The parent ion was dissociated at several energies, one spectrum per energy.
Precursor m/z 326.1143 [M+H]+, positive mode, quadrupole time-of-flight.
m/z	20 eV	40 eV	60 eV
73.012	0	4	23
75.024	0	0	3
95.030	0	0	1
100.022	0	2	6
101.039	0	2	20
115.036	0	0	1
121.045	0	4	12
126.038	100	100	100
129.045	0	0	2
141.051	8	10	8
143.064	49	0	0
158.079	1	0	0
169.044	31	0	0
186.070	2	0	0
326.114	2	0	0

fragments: 169.044 C7H9N2OS+; 141.051 C8H7F2+; 121.045 C8H6F+
formula: C15H17F2N3OS
smiles: CC(NC(=O)NC(C)c1ccc(F)cc1F)c1nc(C)cs1
name: 1-[1-(2,4-difluorophenyl)ethyl]-3-[1-(4-methyl-1,3-thiazol-2-yl)ethyl]urea
